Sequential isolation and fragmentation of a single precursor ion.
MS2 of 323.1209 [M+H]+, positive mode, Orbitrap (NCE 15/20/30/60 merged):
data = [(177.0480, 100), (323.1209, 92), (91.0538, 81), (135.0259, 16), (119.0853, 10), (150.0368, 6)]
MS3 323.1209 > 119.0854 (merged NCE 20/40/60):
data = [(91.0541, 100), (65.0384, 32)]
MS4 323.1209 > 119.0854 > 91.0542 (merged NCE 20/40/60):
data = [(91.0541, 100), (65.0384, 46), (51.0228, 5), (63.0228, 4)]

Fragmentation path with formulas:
C19H19N2OS+ -(C10H8N2OS)-> C9H11+ -(C2H4)-> C7H7+
Q: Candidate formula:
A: C19H18N2OS
Q: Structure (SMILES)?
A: s1cc(-c2ccccc2)nc1NC(=O)C(CC)c1ccccc1
